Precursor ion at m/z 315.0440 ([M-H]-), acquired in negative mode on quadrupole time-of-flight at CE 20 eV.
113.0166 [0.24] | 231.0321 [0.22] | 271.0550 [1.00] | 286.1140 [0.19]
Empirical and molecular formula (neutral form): C15H12N2O4S. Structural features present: carboxylic acid, amide, benzene ring, furan, thiazole. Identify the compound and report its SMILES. Cc1c(C(=O)NCc2nc(C(=O)O)cs2)oc2ccccc12. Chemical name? 2-{[(3-methyl-1-benzofuran-2-yl)formamido]methyl}-1,3-thiazole-4-carboxylic acid.
